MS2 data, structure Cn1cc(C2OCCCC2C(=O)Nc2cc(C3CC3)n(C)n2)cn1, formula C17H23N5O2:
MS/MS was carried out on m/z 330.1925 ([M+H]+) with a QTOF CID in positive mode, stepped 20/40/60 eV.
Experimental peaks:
high [>30%] at m/z 138.103	164.083	167.119	193.098	330.193.
mid [5-30%] at m/z 80.050	83.060	94.065	95.061	119.061	121.076	136.051	147.092	148.088	149.108	165.072	175.088	230.139	248.140	312.182.
